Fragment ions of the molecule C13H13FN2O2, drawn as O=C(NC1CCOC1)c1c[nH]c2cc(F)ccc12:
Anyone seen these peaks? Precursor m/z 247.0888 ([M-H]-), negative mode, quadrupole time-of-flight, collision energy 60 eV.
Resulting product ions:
{160.0559, 31}  {159.0367, 299}  {139.0305, 33}  {134.0415, 1000}  {133.0343, 93}  {114.0353, 368}  {113.0271, 66}
Collision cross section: 156.3
